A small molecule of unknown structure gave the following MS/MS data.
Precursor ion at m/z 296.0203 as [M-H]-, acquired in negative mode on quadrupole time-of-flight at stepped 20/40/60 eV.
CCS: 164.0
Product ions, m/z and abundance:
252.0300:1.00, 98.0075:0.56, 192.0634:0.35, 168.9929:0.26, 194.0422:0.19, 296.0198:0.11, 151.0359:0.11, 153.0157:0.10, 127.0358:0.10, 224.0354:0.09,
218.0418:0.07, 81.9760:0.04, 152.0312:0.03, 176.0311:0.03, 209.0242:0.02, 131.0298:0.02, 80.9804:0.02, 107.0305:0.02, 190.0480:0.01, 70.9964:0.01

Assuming [M-H]-, subtracting the adduct gives 296.0203 + 1.0073 = 297.0276 Da for the neutral.
formula_candidates=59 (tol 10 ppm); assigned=C13H9F2NO3S; error=+1.5 ppm; rdbe=9
Formulas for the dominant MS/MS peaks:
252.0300 C12H8F2NOS-, loss of carbon dioxide (CO2)
153.0157 C8H3F2O-, loss of C5H5NO2S
152.0312 C8H4F2N-, loss of C5H4O3S
127.0358 C7H5F2-, loss of C6H3NO3S
98.0075 C4H4NS-, loss of C9H4F2O3
Proposed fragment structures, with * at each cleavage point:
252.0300 *c1csc(NC(=O)Cc2ccc(F)c(F)c2)c1
153.0157 *C(=O)Cc1ccc(F)c(F)c1
127.0358 *Cc1ccc(F)c(F)c1
98.0075 *Nc1cc(*)cs1
Record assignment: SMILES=O=C(Cc1ccc(F)c(F)c1)Nc1cc(C(=O)O)cs1; formula=C13H9F2NO3S
